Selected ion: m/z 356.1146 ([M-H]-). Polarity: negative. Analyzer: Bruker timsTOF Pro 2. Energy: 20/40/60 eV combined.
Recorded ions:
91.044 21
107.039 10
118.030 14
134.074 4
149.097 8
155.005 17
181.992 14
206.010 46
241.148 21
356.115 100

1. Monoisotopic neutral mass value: 357.1210
2. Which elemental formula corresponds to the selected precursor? C17H20F2NO3S-
3. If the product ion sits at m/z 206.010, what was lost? C10H14O
4. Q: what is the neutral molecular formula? C17H21F2NO3S
5. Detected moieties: amide, sulfone, benzene ring
6. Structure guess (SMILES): CC(C)=CC1C(C(=O)Nc2ccc(S(=O)(=O)C(F)F)cc2)C1(C)C
